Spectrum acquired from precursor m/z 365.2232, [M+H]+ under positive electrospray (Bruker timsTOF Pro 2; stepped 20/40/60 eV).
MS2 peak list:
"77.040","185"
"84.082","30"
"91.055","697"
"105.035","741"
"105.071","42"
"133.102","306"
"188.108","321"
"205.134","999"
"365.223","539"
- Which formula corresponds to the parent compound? C23H28N2O2
- SMILES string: CC(C)C(C(=O)NC1CCN(C(=O)c2ccccc2)CC1)c1ccccc1
